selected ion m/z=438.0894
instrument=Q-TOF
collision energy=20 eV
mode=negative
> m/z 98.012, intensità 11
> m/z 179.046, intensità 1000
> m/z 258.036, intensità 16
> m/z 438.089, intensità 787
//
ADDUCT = [M-H]-
NEUTRAL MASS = 439.0969
FORMULA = C19H22ClN3O5S
SMILES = O=C(CNC(=O)c1cc(S(=O)(=O)N2CCCCC2)ccc1Cl)NCc1ccco1
NAME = 2-{[2-chloro-5-(piperidine-1-sulfonyl)phenyl]formamido}-N-[(furan-2-yl)methyl]acetamide
